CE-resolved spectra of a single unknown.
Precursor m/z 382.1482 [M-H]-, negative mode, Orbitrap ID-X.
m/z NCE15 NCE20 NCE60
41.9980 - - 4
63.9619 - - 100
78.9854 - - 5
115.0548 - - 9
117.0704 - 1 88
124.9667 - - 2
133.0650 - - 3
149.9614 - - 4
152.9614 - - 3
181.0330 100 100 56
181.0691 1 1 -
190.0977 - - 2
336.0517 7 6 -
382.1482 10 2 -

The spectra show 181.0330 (C9H9O2S-) as the strongest signal at low energy, with 63.9619 (O2S-) taking its place at high energy.
fragments	181.0330 C9H9O2S-; 117.0704 C9H9-; 63.9619 O2S-
formula	C22H25NO3S
smiles	Cc1cccc(C2(NC(=O)C3CCS(=O)(=O)c4ccccc43)CCCC2)c1
